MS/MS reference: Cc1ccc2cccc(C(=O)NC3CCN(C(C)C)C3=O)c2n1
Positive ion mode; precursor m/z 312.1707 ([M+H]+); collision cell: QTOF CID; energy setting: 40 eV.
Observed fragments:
# 30-100%
170.0608 [C11H8NO+]
# 5-30%
142.0660 [C10H8N+] 115.0550
# 0-5%
169.0767 [C11H9N2+] 84.0454 [C4H6NO+]
Collision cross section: 174.1
